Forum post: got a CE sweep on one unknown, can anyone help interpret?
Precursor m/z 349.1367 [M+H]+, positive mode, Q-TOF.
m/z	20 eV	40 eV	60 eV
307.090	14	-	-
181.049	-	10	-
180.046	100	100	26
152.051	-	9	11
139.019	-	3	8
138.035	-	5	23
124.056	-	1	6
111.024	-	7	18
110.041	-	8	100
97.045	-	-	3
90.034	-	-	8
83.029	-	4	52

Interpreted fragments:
307.090 C15H13F2N2O3+, 152.051 C8H7FNO+, 138.035 C7H5FNO+, 111.024 C6H4FO+, 110.041 C6H5FN+, 83.029 C5H4F+
From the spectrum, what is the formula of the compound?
C18H18F2N2O3
Give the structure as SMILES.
CC(=O)Nc1ccc(F)c(C(=O)Nc2cc(F)ccc2OC(C)C)c1
